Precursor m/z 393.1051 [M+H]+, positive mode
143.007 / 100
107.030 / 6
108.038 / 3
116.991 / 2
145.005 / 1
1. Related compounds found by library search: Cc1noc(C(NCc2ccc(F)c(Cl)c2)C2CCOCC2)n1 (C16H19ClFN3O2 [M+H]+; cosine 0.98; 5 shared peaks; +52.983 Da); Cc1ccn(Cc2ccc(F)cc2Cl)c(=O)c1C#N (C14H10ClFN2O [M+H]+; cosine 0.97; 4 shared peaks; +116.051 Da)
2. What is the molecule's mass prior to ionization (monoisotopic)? 392.0973
3. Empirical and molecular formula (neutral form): C16H22ClFN2O4S
4. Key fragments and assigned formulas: 107.030 C7H4F+
5. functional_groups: carboxylic acid, tertiary amine, sulfonamide, benzene ring, piperidine, aryl fluoride, aryl chloride
6. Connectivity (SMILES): CCN(CC(=O)O)C1CCN(S(=O)(=O)Cc2ccc(F)c(Cl)c2)CC1
7. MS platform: Bruker timsTOF Pro 2
8. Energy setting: 60 eV
9. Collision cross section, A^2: 188.7
